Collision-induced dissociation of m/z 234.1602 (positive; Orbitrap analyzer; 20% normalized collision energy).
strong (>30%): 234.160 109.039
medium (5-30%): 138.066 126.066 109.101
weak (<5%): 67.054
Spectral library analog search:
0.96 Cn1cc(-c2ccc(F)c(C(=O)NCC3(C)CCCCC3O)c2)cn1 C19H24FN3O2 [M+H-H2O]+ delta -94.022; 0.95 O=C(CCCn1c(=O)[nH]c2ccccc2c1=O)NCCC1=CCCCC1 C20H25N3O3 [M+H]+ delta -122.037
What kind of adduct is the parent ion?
[M+H-H2O]+
Neutral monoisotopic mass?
251.1634
Provide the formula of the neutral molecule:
C13H21N3O2
Note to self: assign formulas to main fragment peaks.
138.066 C6H8N3O+, 126.066 C5H8N3O+, 109.101 C8H13+, 109.039 C5H5N2O+
Rings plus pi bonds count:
5
Candidate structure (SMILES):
Cn1cc(C(=O)NCC2(O)CCCCCC2)cn1
Common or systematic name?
N-[(1-hydroxycycloheptyl)methyl]-1-methyl-1H-pyrazole-4-carboxamide
